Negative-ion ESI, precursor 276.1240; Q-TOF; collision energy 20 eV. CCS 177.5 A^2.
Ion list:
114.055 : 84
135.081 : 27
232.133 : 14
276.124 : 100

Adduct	[M-H]-
Neutral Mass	277.1314
Formula	C15H19NO4
Fragments	232.133 C14H18NO2-, 135.081 C9H11O-, 114.055 C5H8NO2-
Neutral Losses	CO2 (carbon dioxide) to 232.133
Groups	carboxylic acid, amide, methoxy, benzene ring, pyrrolidine
Smiles	COc1cccc(C(C)C(=O)N2CCC(C(=O)O)C2)c1
